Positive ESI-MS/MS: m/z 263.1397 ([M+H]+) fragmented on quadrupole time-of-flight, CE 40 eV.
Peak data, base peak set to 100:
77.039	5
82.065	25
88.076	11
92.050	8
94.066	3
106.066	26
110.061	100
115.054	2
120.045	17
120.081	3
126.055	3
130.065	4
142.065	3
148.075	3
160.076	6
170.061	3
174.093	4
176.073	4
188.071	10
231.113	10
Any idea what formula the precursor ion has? C14H19N2O3+. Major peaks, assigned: 110.061 C6H8NO+, 106.066 C7H8N+, 82.065 C5H8N+. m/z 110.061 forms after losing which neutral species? C8H11NO2. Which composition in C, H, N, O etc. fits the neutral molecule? C14H18N2O3. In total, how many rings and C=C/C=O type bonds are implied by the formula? 7. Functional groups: amide; lactam; methoxy; benzene ring. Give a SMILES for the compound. COCCN1CC(C(=O)Nc2ccccc2)CC1=O.
